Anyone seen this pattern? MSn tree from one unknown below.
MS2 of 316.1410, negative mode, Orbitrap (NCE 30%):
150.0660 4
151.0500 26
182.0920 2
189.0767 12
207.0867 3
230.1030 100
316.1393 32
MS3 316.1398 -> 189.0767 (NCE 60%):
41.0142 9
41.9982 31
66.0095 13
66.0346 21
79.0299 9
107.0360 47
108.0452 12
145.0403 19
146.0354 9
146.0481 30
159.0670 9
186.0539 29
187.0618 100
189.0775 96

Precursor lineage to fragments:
C15H18N5O3- -(C6H9NO2)-> C9H9N4O-
{"adduct": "[M-H]-", "formula": "C15H19N5O3", "smiles": "CCOCC(=O)Nc1cc(C)nn1-c1nc(=O)c2c([nH]1)CCC2"}
